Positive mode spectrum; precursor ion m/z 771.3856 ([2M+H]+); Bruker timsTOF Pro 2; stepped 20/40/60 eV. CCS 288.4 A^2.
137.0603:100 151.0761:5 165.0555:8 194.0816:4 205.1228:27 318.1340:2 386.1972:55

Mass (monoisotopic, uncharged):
385.1889
Formula:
C22H27NO5
Product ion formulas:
386.1972 C22H28NO5+; 205.1228 C13H17O2+; 165.0555 C9H9O3+; 151.0761 C9H11O2+; 137.0603 C8H9O2+
Groups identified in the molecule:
amide; methoxy; benzene ring
Candidate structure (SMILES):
COc1cc(OC)cc(C(=O)NCc2ccc(OC3CCCC3)c(OC)c2)c1
